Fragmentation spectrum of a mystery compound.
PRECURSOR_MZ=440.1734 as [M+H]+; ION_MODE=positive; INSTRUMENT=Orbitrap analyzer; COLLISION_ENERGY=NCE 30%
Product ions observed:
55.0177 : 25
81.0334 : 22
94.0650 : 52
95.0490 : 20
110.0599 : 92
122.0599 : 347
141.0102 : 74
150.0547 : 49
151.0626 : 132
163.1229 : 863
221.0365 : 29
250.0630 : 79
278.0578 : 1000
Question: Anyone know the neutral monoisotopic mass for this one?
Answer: 439.1663
Question: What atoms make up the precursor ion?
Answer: C24H27ClN3O3+
Question: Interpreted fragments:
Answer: 278.0578 C14H13ClNO3+, 163.1229 C10H15N2+, 122.0599 C7H8NO+
Question: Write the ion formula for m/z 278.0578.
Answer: C14H13ClNO3+
Question: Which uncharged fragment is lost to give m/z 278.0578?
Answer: C10H14N2
Question: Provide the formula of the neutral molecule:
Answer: C24H26ClN3O3
Question: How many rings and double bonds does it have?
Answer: 13
Question: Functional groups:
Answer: amide, tertiary amine, aniline nitrogen, benzene ring, piperazine, furan, aryl chloride
Question: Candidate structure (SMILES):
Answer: O=C(COc1ccc(Cl)cc1)NCC(c1ccco1)N1CCN(c2ccccc2)CC1
